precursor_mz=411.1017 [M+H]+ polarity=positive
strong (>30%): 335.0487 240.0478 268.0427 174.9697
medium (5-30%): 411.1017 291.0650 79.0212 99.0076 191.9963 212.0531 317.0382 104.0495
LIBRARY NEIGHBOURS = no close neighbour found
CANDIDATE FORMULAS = C10H23FN4O8S2 (+0.7 ppm), C12H18F4N2O9 (-1.0 ppm), C21H18N2O5S (+1.9 ppm); 120 CHNOPSFCl formulas within 5 ppm
FORMULA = C21H18N2O5S
NAME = 2-methoxyethyl 2-amino-5-oxo-4-(3-pyridinyl)-4H,5H-thiochromeno[4,3-b]pyran-3-carboxylate
SMILES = C1(N)=C(C(=O)OCCOC)C(c2cccnc2)c2c(c3ccccc3sc2=O)O1
INSTRUMENT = Orbitrap ID-X, MSn scans merged into one pseudo-MS2
COLLISION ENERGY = NCE 20/30/40/60 merged
